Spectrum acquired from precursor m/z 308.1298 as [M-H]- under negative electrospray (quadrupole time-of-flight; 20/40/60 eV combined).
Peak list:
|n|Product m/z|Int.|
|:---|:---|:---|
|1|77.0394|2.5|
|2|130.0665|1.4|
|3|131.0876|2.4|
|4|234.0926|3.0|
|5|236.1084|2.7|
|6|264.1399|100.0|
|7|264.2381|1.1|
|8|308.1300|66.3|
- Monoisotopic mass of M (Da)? 309.1365
- Write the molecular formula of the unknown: C19H19NO3
- Precursor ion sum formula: C19H18NO3-
- What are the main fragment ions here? 264.1399 C18H18NO-
- Which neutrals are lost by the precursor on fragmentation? CO2 (carbon dioxide) to 264.1399
- Give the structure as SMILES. CCC1c2ccccc2CCN1C(=O)c1cccc(C(=O)O)c1
- Which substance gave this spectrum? 3-(1-ethyl-1,2,3,4-tetrahydroisoquinoline-2-carbonyl)benzoic acid
